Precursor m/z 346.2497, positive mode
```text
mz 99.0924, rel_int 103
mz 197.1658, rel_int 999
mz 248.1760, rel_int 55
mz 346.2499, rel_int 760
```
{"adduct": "[M+H]+", "formula": "C20H31N3O2", "smiles": "C(=O)(CCC(C)C)N1CCN(CCC(=O)Nc2ccccc2C)CC1", "instrument": "Bruker timsTOF Pro 2", "collision_energy": "20 eV", "ccs": "198.8"}
